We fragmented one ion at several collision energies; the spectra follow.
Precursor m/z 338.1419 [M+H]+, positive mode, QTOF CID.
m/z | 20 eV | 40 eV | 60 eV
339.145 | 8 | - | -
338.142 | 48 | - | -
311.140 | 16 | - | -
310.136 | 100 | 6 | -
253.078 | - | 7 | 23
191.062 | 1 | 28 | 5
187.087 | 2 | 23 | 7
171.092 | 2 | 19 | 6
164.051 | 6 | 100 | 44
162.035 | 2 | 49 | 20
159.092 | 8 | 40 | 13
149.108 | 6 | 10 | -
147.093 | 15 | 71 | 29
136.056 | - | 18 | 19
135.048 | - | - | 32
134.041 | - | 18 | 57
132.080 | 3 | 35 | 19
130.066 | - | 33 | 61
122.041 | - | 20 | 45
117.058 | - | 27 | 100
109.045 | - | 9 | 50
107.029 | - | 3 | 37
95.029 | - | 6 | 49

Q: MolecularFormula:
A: C18H16FN5O
Q: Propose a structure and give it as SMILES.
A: O=C(c1cn(-c2ccc(F)cc2)nn1)N1CCCC1c1ccccn1
